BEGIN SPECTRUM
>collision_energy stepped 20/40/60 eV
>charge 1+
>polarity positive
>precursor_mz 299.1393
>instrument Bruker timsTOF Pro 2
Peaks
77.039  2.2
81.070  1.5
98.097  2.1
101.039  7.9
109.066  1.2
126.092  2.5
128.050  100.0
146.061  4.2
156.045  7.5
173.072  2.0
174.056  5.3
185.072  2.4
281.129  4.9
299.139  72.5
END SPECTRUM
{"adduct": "[M+H]+", "precursor_ion": "C17H19N2O3+", "neutral_losses": "H2O (water) to 281.129", "diagnostic_ions": "77.039 = phenyl", "formula": "C17H18N2O3", "smiles": "O=C(O)C1CCC(C)N(C(=O)c2ccc3ccccc3n2)C1"}
